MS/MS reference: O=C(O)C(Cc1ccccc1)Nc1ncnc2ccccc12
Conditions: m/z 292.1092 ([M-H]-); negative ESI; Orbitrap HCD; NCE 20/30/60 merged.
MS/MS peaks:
292.107	282
248.117	961
157.063	798
156.055	75
144.055	999
117.045	321
91.054	218
